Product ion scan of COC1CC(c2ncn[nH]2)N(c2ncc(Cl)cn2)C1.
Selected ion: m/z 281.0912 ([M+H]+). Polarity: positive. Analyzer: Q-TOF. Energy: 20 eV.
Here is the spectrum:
120.0563(14%),130.0176(3%),154.0177(3%),180.0333(10%),186.0436(53%),212.0592(24%),249.0655(41%),281.0916(100%)
